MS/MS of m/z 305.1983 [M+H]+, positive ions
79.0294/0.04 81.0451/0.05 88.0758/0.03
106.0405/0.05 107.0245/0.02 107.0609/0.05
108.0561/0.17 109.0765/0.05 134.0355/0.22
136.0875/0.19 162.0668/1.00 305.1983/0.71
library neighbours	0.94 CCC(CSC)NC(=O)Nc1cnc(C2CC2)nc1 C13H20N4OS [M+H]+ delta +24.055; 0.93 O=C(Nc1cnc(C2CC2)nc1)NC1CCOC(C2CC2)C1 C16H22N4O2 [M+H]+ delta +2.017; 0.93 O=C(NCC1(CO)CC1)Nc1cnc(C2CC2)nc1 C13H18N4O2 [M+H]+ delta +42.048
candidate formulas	C16H24N4O2 (+3.6 ppm), C11H24F4N4O (+7.9 ppm), C11H22F2N8 (-8.3 ppm), C13H25F5N2 (-9.1 ppm); 14 CHNOPSFCl formulas within 10 ppm
formula	C16H24N4O2
fragments	162.0668 C8H8N3O+; 136.0875 C7H10N3+; 134.0355 C6H4N3O+; 109.0765 C6H9N2+; 108.0561 C5H6N3+; 107.0609 C6H7N2+; 106.0405 C5H4N3+; 81.0451 C4H5N2+
smiles	C1(C)(C)OC(C)(C)CC1NC(=O)Nc1cnc(C2CC2)nc1
instrument	Bruker timsTOF Pro 2
collision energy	20/40/60 eV combined
ccs	185.8
